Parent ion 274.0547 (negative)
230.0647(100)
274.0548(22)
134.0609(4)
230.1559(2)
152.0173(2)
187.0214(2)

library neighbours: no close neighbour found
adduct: [M-H]-
candidate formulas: C7H13N7OS2 (-1.2 ppm), C14H13NO3S (+1.3 ppm), C9H20Cl2NO2P (+4.0 ppm), C7H10FN7O2S (+6.9 ppm), C14H10FNO4 (+9.4 ppm); 34 CHNOPSFCl formulas within 10 ppm
formula: C14H13NO3S
smiles: CN(Cc1ccsc1)C(=O)c1ccc(C(=O)O)cc1
instrument: Bruker timsTOF Pro 2
collision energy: 20 eV
ccs: 173.6
